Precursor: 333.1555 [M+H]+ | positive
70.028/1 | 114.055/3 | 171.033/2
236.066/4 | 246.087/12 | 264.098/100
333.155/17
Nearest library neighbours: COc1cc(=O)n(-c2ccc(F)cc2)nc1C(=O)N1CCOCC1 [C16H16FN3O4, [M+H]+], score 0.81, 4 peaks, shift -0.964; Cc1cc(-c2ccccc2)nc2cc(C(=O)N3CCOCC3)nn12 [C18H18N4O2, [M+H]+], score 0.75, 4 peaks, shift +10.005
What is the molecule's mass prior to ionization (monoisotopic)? 332.1485
Formulas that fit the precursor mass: C16H20N4O4 (-0.7 ppm), C15H24O8 (+3.3 ppm), C17H21FN4S (+3.4 ppm); 24 CHNOPSFCl formulas within 5 ppm
Elemental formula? C16H20N4O4
Top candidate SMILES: CCOC(=O)c1c(C)nc2cc(C(=O)N3CCOCC3)nn2c1C
Instrument: Orbitrap ID-X
CE: 30% (normalized)
